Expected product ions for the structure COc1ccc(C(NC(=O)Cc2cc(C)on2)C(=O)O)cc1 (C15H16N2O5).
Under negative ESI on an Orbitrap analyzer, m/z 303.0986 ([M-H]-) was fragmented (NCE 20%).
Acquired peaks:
**30-100%** 96.045 [C5H6NO-] / 138.043 [C6H6N2O2-] / 204.102 / 217.098 [C12H13N2O2-] / 259.108 [C14H15N2O3-]
**5-30%** 41.998 [CNO-] / 94.029 [C5H4NO-] / 95.025 [C4H3N2O-]
